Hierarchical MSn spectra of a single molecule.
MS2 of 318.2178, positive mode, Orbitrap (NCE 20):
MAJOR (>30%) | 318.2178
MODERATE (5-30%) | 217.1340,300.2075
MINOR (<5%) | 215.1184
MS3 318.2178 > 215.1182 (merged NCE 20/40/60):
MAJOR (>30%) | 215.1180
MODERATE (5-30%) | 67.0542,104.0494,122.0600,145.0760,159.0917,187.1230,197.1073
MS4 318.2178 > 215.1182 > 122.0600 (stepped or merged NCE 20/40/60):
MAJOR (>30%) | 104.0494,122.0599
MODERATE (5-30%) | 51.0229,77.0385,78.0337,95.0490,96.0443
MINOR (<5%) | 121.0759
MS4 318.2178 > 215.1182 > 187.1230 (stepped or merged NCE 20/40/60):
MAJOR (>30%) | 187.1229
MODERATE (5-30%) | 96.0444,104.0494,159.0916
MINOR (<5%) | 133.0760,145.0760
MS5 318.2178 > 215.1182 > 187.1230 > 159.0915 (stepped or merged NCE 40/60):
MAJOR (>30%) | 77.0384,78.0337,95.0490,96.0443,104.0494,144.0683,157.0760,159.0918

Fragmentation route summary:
C18H28N3O2+ -(C5H13NO)-> C13H15N2O+ -(C6H7N)-> C7H8NO+
C18H28N3O2+ -(C5H13NO)-> C13H15N2O+ -(CO)-> C12H15N2+ -(C2H4)-> C10H11N2+
{"adduct": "[M+H]+", "formula": "C18H27N3O2", "smiles": "CC(O)c1cccc(N2CCC(C(=O)N3CCCCC3)CC2)n1"}
